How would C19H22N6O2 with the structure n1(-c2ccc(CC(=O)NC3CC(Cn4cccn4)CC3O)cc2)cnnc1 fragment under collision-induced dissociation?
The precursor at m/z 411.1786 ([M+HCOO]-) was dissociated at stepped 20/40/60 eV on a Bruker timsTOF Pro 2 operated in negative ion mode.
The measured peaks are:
158.0721 (I=556) C9H8N3-
206.0932 (I=338) C10H12N3O2-
365.1731 (I=999) C19H21N6O2-
